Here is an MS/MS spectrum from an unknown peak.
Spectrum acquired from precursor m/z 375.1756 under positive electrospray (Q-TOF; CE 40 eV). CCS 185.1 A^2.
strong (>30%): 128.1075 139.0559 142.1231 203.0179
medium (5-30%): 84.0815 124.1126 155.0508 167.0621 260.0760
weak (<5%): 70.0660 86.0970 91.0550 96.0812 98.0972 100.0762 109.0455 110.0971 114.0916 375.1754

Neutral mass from [M+H]+: 375.1756 - 1.0073 = 374.1683 Da.
90 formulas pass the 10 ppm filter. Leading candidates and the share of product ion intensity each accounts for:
C17H25ClF2N4O -0.5 ppm, 86%
C15H21F3N6O2 +1.4 ppm, 100%
C17H27FN2O4S +2.0 ppm, 100%
C13H32ClN4O2PS +3.0 ppm, 83%
C18H20F2N6O +4.4 ppm, 94%
Equal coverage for C17H27FN2O4S and C15H21F3N6O2 in the MS/MS; the formula we report is C17H27FN2O4S (+2.0 ppm, RDBE 5).
With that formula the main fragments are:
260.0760 C11H15FNO3S+, loss of C6H13NO
203.0179 C8H8FO3S+, loss of C9H20N2O
142.1231 C8H16NO+, loss of C9H12FNO3S
139.0559 C8H8FO+, loss of C9H20N2O3S
128.1075 C7H14NO+, loss of C10H14FNO3S
124.1126 C8H14N+, loss of C9H14FNO4S
114.0916 C6H12NO+, loss of C11H16FNO3S
100.0762 C5H10NO+, loss of C12H18FNO3S; methylene-morpholinium
84.0815 C5H10N+, loss of C12H18FNO4S
Each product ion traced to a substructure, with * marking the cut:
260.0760 *CCN(C)S(=O)(=O)c1ccc(OC)c(F)c1C
203.0179 *S(=O)(=O)c1ccc(OC)c(F)c1C
142.1231 *CCN1CC(C)OC(C)C1
139.0559 *c1ccc(OC)c(F)c1C
The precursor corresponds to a C17H27FN2O4S species with structure C1C(C)OC(C)CN1CCN(C)S(=O)(=O)c1ccc(OC)c(F)c1C.
Remember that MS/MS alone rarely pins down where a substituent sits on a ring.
